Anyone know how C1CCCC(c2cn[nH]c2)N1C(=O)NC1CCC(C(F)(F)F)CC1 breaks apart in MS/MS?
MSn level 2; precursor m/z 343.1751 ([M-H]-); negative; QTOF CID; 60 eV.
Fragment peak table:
over 30%: 106.0531	150.1033 | 5 to 30%: 67.0296	80.0385	105.0451	119.0618	133.0773	176.0838 | up to 5%: 93.0446	107.0488	107.0619	117.0526	133.0292	148.0876
CCS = 178.4
